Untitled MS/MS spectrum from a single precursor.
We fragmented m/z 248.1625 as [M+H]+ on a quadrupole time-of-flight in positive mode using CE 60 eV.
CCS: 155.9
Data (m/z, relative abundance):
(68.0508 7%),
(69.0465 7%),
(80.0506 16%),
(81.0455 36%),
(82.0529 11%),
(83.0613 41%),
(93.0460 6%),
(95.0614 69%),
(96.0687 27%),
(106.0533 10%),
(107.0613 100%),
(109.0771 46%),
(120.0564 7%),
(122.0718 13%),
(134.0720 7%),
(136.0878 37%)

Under [M+H]+, neutral M equals 248.1625 - 1.0073 = 247.1552 Da.
Mass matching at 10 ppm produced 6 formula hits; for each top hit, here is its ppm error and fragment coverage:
C13H20F3N +1.8 ppm, 5%
C8H18FN7O -1.9 ppm, 61%
C11H17N7 +2.8 ppm, 98%
C10H22ClN5 -4.7 ppm, 20%
C10H21N3O4 +8.2 ppm, 20%
C11H17N7 accounts for the largest share of fragment intensity and is selected (+2.8 ppm, RDBE 7).
What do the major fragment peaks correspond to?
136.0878 C7H10N3+, loss of C4H8N4
109.0771 C6H9N2+, loss of C5H9N5
107.0613 C6H7N2+, loss of C5H11N5
96.0687 C5H8N2+, loss of C6H10N5
95.0614 C5H7N2+, loss of C6H11N5
83.0613 C4H7N2+, loss of C7H11N5
81.0455 C4H5N2+, loss of C7H13N5
Candidate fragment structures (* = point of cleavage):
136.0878 *CN1CCn2ccnc2C1
109.0771 *CCn1ccnc1C*
107.0613 *CCn1ccnc1C*
So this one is 5-({5H,6H,7H,8H-imidazo[1,2-a]pyrazin-7-yl}methyl)-1-propyl-1H-1,2,3,4-tetrazole, C11H17N7, with SMILES CCCn1nnnc1CN1CCn2ccnc2C1.
